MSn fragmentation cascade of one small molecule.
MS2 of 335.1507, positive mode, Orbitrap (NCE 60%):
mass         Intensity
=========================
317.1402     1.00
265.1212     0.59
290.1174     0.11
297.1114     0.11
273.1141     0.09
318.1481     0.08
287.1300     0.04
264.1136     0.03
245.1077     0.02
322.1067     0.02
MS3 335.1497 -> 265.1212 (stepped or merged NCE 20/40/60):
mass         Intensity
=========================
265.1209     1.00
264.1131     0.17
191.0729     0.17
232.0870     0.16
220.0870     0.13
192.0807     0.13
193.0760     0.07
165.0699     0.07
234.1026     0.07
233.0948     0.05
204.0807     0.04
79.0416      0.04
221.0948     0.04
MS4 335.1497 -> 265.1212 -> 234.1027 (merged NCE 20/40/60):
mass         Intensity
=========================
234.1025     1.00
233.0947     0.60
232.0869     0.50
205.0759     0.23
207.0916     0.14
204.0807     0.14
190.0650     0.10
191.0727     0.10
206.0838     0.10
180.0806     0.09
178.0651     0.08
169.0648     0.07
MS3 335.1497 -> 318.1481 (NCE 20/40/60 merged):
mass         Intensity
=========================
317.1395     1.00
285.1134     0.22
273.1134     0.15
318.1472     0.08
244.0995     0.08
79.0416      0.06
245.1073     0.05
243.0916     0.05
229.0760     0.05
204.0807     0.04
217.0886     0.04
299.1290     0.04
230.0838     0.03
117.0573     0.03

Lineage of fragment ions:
C19H19N4O2+ -(HO)-> C19H18N4O+
1. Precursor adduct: [M+H]+
2. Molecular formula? C19H18N4O2
3. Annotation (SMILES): OCCn1cc(-c2ccc3c(c2)CCC3=NO)c(-c2ccncc2)n1
